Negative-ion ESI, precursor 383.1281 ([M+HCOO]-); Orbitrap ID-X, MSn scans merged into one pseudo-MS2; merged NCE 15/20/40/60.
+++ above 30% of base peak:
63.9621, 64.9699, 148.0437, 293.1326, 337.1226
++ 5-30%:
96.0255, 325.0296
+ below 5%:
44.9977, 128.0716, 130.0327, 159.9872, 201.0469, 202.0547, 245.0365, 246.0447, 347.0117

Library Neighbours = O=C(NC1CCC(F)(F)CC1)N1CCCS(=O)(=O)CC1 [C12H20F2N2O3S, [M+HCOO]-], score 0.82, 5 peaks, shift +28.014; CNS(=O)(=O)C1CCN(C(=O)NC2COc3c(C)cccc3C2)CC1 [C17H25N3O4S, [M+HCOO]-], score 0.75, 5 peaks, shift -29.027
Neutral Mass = 338.1300
Formula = C16H22N2O4S
Neutral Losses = CH2O2 (formic acid from the adduct) to 337.1226
Smiles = O=C(O)C1CCCN(S(=O)(=O)N(Cc2ccccc2)C2CC2)C1
